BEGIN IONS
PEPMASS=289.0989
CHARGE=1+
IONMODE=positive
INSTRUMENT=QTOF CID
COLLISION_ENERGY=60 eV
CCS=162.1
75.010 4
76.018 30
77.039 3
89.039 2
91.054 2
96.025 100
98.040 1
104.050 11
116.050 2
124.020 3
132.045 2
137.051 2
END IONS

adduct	[M+H]+
formula	C15H13FN2O3
smiles	c1(C(=O)N(C)c2ccccc2C(=O)OC)cncc(F)c1
